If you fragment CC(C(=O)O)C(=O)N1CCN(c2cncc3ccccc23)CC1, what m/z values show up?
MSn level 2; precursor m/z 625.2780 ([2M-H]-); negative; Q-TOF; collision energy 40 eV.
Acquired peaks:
peak_mz	abundance [%]	annotation
169.077	10.5	C11H9N2-
212.119	100.0	C13H14N3-
268.145	94.2	C16H18N3O-
Ion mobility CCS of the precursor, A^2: 241.2
